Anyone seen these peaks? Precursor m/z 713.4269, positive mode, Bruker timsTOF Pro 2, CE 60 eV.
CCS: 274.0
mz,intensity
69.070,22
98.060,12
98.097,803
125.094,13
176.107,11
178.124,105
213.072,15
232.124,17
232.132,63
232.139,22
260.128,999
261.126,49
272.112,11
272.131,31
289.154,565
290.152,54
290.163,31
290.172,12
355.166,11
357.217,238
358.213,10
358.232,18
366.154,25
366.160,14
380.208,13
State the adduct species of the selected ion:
[2M+H]+
Anyone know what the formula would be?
C21H28N2O3
Precursor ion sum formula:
C42H57N4O6+
Present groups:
amide, lactam, phenol, benzene ring, piperidine
Any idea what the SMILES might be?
O=C(C1CC(=O)N(C2CCCC2)C1)N1CCC(c2ccc(O)cc2)CC1
Library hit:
1-cyclopentyl-4-[4-(4-hydroxyphenyl)piperidine-1-carbonyl]pyrrolidin-2-one
